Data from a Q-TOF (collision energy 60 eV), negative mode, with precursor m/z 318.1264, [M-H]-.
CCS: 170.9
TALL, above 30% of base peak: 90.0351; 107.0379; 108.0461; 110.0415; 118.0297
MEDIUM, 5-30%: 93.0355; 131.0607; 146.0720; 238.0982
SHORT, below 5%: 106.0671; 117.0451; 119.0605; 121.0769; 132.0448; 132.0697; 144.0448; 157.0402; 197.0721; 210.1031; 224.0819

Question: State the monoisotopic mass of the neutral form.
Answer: 319.1332
Question: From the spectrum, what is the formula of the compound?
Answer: C16H18FN3O3
Question: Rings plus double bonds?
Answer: 9
Question: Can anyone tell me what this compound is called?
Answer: 4-fluoro-3-[2-(1,3,5-trimethyl-1H-pyrazol-4-yl)propanamido]benzoic acid
Question: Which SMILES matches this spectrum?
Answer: Cc1nn(C)c(C)c1C(C)C(=O)Nc1cc(C(=O)O)ccc1F
